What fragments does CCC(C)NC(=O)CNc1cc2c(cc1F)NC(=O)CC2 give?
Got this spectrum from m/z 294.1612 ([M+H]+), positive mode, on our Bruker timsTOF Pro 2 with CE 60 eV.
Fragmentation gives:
# big peaks
118.0655 [C8H8N+], 124.0561 [C7H7FN+], 131.0610, 136.0564 [C8H7FN+], 137.0620, 151.0673 [C8H8FN2+], 193.0777 [C10H10FN2O+]
# mid-size peaks
91.0547 [C7H7+], 104.0500 [C7H6N+], 128.0496 [C9H6N+], 138.0717 [C8H9FN+], 145.0764 [C9H9N2+]
CCS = 176.3
